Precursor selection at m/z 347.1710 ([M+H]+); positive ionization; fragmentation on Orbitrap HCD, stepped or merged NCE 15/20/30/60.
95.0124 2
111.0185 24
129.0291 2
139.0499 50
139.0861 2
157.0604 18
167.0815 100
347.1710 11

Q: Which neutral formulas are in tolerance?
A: C15H30ClF2O2P (-0.8 ppm), C17H22N4O4 (-1.1 ppm), C10H19FN10O3 (+3.4 ppm); 29 CHNOPSFCl formulas within 5 ppm
Q: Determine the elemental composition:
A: C17H22N4O4
Q: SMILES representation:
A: CCOc1nn(CC)cc1C(=O)N1CCN(C(=O)c2ccco2)CC1
